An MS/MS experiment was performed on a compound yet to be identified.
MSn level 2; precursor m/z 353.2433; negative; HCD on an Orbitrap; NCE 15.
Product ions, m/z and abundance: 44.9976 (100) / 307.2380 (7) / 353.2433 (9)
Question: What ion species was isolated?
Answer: [M+HCOO]-
Question: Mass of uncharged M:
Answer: 308.2464
Question: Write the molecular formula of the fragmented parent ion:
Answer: C19H33N2O4-
Question: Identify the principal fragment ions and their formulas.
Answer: 307.2380 C18H31N2O2-
Question: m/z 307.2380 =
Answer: C18H31N2O2-
Question: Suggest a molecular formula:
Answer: C18H32N2O2
Question: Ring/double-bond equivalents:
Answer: 4
Question: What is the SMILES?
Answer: O=C(NCCCCNC(=O)C1CCCCC1)C1CCCCC1
